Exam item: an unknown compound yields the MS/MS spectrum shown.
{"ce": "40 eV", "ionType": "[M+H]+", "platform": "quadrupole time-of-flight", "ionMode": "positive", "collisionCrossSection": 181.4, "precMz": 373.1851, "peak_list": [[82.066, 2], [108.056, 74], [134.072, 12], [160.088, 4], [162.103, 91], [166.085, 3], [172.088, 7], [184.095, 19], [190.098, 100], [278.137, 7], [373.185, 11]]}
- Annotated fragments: 278.137 C13H19F3NO2+, 184.095 C7H13F3NO+, 166.085 C7H11F3N+, 108.056 C5H6N3+
- Which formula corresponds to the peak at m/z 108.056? C5H6N3+
- Molecular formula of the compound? C17H23F3N4O2
- Determine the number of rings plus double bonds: 7
- Which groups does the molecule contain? amide, alcohol, piperidine, trifluoromethyl
- Give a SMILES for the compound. O=C(C1CCN(c2cnccn2)CC1)N1CCCC(O)(C(F)(F)F)CC1
